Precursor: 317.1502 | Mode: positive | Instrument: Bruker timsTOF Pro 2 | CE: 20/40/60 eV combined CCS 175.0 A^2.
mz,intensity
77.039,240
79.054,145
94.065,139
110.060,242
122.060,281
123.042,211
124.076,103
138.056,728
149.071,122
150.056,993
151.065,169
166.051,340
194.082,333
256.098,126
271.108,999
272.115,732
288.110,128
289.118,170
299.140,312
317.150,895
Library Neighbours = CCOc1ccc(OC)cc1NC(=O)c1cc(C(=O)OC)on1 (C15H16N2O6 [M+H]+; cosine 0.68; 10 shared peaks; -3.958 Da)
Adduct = [M+H]+
Formula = C17H20N2O4
Diagnostic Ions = 77.039 = phenyl
Smiles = CCOc1ccc(OC)cc1NC(=O)c1noc2c1CCCC2
